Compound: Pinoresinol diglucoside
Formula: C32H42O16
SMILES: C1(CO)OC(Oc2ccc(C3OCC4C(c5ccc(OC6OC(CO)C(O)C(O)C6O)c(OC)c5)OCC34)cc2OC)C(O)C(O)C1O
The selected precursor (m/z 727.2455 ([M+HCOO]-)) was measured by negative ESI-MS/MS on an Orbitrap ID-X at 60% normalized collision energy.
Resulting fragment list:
{"mz_array": [151.0400, 136.0165, 342.1098, 122.0373], "intensity_array": [100, 57, 3, 3], "ann": ["C8H7O3-", "", "C19H18O6-", "C7H6O2-"]}
